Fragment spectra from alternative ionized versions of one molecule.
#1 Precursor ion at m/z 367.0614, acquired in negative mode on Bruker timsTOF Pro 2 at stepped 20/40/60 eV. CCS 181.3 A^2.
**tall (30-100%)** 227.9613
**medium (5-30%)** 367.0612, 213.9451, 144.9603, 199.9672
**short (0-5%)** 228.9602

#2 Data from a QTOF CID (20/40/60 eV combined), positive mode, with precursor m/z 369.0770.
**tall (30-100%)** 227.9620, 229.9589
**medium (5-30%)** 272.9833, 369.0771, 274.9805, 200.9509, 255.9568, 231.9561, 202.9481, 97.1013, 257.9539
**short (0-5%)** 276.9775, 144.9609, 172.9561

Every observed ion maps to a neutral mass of 368.0687 from 367.0614 as [M-H]-; 368.0697 from 369.0770 as [M+H]+.
- Elemental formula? C17H18Cl2N2O3
- Determine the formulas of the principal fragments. from the [M+H]+ precursor, 272.9833 C10H7Cl2N2O3+, 255.9568 C10H4Cl2NO3+, 227.9620 C9H4Cl2NO2+, 200.9509 C8H3Cl2O2+, 97.1013 C7H13+
- Structure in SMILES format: CC1CCC(NC(=O)CN2C(=O)c3cc(Cl)c(Cl)cc3C2=O)CC1
- Best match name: 2-(5,6-dichloro-1,3-dioxo-2,3-dihydro-1H-isoindol-2-yl)-N-(4-methylcyclohexyl)acetamide
